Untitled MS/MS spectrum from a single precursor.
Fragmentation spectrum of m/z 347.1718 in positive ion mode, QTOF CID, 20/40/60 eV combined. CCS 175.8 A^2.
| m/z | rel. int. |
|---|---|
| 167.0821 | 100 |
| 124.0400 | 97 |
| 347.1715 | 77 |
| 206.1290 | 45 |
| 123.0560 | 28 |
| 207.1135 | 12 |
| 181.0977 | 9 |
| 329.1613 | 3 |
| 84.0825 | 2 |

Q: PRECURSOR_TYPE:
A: [M+H]+
Q: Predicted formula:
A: C17H22N4O4
Q: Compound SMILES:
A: CCc1ocnc1C(=O)N1CCN(C(=O)c2ncoc2CC)C(C)C1
